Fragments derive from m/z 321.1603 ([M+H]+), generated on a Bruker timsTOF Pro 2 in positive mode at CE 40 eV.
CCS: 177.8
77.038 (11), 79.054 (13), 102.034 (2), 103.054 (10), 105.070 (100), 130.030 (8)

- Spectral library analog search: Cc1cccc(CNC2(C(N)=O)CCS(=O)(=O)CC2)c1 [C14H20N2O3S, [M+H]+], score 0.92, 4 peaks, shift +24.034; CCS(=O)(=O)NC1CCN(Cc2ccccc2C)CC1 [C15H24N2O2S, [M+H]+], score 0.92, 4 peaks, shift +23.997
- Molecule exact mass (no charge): 320.1525
- Composition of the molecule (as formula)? C20H20N2O2
- Main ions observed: 105.070 C8H9+; 79.054 C6H7+; 77.038 C6H5+
- Fingerprint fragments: 77.038 = phenyl
- Structure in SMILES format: N#Cc1ccc(C(=O)N(CCc2ccccc2)C2CCOC2)cc1
- Which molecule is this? 4-cyano-N-(oxolan-3-yl)-N-(2-phenylethyl)benzamide
